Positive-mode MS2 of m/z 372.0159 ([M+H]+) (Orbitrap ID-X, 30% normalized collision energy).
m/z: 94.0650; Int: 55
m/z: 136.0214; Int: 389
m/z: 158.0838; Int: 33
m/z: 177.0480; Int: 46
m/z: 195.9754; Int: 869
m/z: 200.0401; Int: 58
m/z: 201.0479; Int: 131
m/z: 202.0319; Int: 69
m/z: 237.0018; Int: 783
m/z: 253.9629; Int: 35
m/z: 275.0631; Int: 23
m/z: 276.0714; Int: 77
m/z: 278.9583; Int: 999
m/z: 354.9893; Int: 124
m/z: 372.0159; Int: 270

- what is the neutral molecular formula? C17H14BrN3S
- Key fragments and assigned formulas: 354.9893 C17H12BrN2S+; 278.9583 C11H8BrN2S+; 237.0018 C10H10BrN2+; 201.0479 C11H9N2S+; 136.0214 C7H6NS+
- Annotated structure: Cc1c(C(=S)Nc2ccccc2)cnn1-c1ccc(Br)cc1
